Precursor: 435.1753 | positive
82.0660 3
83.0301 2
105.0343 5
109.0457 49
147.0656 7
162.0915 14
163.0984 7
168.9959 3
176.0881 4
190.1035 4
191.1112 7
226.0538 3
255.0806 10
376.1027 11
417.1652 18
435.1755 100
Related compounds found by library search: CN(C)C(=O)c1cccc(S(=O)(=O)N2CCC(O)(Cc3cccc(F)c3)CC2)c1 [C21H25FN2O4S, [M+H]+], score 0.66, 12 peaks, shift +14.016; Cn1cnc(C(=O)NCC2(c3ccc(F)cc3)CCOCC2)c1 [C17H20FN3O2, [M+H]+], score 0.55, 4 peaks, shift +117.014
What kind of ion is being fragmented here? [M+H]+
Molecular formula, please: C22H27FN2O4S
So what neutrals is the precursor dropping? H2O (water) to 417.1652
Class-specific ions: 109.0457 = fluorobenzyl
Detected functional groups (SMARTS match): amide; alcohol; sulfonamide; benzene ring; pyrrolidine; aryl fluoride
Translate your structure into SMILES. CCN(C)C(=O)c1cccc(S(=O)(=O)N2CCC(CO)(Cc3ccc(F)cc3)C2)c1
Which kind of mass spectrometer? Bruker timsTOF Pro 2
Which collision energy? 20/40/60 eV combined
Collision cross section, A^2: 198.2
